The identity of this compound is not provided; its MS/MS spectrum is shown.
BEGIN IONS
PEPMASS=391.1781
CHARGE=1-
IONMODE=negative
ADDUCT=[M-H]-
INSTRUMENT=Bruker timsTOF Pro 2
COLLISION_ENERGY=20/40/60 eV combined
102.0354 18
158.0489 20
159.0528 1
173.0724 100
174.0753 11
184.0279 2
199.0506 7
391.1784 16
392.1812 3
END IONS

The [M-H]- assignment implies a neutral mass of 391.1781 + 1.0073 = 392.1854 Da.
Tolerance 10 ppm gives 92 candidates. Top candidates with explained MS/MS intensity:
C17H27F3N4OS -1.0 ppm, 98%
C22H24N4O3 +1.4 ppm, 98%
C19H25FN4O4 -1.5 ppm, 98%
C12H22F2N10O3 +2.4 ppm, 98%
Fragment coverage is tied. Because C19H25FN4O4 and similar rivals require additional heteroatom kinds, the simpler C22H24N4O3 is chosen (+1.4 ppm; RDBE 13).
Taking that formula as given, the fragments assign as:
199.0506 C11H7N2O2-, loss of C11H16N2O
173.0724 C10H9N2O-, loss of C12H14N2O2
158.0489 C9H6N2O-, loss of C13H17N2O2
102.0354 C7H4N-, loss of C15H19N3O3
Proposed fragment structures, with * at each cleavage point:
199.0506 *C(=O)Cc1nn(C)c(=O)c2ccccc12
173.0724 *Cc1nn(C)c(=O)c2ccccc12
158.0489 *c1nn(C)c(=O)c2ccccc12
102.0354 *Cc1ccc(N*)cc1
Answer: C22H24N4O3, Cn1nc(CC(=O)Nc2ccc(CN3CCOCC3)cc2)c2ccccc2c1=O
Remember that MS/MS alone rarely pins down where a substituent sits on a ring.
